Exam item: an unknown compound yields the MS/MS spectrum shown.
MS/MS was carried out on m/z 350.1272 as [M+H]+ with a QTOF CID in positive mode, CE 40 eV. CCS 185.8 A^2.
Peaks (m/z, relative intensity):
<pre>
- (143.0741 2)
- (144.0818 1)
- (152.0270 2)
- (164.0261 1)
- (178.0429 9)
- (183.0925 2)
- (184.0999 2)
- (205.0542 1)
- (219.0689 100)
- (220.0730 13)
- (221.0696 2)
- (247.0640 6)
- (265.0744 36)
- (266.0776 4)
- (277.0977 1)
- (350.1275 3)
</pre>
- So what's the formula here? C17H20ClN3O3
- Moieties: carboxylic acid; amide; benzene ring; pyrazole; aryl chloride
- Structure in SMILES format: CCN(CC(=O)O)C(=O)Cc1c(C)nn(-c2ccc(Cl)cc2)c1C
